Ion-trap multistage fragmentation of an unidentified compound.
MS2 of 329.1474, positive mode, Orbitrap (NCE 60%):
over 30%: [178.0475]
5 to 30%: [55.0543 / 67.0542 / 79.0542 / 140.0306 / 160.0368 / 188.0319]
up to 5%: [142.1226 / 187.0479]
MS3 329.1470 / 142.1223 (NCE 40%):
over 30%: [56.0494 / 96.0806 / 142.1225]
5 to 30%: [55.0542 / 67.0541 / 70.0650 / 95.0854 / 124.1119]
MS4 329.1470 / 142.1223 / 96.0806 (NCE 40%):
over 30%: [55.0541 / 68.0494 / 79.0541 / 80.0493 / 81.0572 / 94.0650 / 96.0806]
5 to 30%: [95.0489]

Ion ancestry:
C16H20F3N2O2+, minus C8H4F3NO gives C8H16NO+, minus C2H6O gives C6H10N+
ADDUCT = [M+H]+
FORMULA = C16H19F3N2O2
SMILES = O=C(Cc1cc(C(F)(F)F)ccn1)N1CC(C2CCOCC2)C1
